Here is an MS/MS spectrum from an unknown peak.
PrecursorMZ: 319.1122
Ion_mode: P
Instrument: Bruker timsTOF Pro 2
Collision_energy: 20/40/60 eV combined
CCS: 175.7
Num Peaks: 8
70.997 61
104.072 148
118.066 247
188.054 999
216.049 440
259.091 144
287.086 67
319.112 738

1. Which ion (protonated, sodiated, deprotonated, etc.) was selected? [M+H]+
2. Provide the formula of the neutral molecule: C16H18N2O3S
3. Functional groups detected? ester, amide, methoxy, benzene ring, thiazole
4. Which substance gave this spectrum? methyl 2-{N-methyl-2-[2-(3-methylphenyl)-1,3-thiazol-4-yl]acetamido}acetate
5. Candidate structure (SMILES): COC(=O)CN(C)C(=O)Cc1csc(-c2cccc(C)c2)n1
